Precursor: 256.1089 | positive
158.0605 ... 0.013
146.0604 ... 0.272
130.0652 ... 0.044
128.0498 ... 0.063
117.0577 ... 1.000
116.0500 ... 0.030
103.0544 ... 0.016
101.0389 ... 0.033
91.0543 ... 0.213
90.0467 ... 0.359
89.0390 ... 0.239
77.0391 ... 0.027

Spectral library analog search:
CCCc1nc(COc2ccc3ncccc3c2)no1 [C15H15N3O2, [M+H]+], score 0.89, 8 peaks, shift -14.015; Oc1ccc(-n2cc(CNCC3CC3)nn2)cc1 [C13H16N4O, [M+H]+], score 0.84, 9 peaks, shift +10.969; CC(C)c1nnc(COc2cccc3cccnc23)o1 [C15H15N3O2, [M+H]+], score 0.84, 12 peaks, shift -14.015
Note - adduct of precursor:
[M+H]+
Possible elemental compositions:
C7H13N9S (+0.6 ppm), C6H15ClFN7O (+2.2 ppm), C12H18NO3P (-3.2 ppm), C14H13N3O2 (+3.3 ppm), C13H18ClNO2 (-3.9 ppm); 17 CHNOPSFCl formulas within 10 ppm
Provide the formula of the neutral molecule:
C14H13N3O2
Annotated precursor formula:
C14H14N3O2+
Single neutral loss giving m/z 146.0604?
C5H6N2O
Any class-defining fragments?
77.0391 = phenyl
Which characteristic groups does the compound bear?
benzene ring; pyridine
Structural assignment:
o1c(CC)nnc1COc1cnc2ccccc2c1
Which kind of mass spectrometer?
Bruker timsTOF Pro 2
Which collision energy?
60 eV
CCS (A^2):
160.8
